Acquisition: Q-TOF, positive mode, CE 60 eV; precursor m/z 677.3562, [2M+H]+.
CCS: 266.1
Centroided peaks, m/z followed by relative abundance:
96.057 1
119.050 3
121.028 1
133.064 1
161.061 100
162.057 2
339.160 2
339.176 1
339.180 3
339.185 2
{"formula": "C19H22N4O2", "groups": "amide; benzene ring; piperidine", "smiles": "C=CCOc1ccc(C(=O)N2CCC(Nc3cccnn3)CC2)cc1", "name": "N-{1-[4-(prop-2-en-1-yloxy)benzoyl]piperidin-4-yl}pyridazin-3-amine"}
